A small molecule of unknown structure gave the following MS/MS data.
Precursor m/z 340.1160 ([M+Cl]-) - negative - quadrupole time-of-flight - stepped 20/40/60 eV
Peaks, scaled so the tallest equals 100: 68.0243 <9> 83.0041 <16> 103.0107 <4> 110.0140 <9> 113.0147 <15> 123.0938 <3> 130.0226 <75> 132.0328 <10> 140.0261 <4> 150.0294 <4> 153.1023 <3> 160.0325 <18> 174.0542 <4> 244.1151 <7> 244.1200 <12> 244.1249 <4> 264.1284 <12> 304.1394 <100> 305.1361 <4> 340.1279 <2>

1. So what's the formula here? C12H18F3N5O
2. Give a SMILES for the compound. C(NC(=O)C1CCNC1CC)C(n1cncn1)C(F)(F)F
